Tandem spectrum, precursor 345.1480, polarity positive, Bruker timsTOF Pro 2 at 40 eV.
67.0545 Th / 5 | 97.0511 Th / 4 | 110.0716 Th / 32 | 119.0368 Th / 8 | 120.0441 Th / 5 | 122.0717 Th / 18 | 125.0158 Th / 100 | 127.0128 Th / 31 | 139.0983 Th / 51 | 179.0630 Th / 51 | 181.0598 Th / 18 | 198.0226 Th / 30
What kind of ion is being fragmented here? [M+H]+. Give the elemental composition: C18H21ClN4O. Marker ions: 125.0158 = chlorobenzyl. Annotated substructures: amide, benzene ring, aryl chloride. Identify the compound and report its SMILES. O=C(NCc1nncn1C1CC1)C1(c2ccc(Cl)cc2)CCCC1.
